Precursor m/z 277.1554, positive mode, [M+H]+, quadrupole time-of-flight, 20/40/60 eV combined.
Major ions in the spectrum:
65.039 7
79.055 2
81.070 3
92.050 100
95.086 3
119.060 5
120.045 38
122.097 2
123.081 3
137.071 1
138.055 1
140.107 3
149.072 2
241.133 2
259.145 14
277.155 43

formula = C15H20N2O3
smiles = c1ccc(C(=O)N2CCCCC2CCC(=O)O)nc1C
name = 3-[1-(6-methylpyridine-2-carbonyl)piperidin-2-yl]propanoic acid
